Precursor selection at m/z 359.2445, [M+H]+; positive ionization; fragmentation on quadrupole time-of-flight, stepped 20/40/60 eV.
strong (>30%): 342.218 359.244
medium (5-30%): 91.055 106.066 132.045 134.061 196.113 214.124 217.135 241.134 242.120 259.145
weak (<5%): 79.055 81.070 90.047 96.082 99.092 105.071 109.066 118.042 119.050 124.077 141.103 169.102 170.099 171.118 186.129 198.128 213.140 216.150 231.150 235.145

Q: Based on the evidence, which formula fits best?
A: C20H30N4O2
Q: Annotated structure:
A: C1(NC(=O)c2ccc(CN3CCN(C)CC3)cc2)CCCCC1C(N)=O
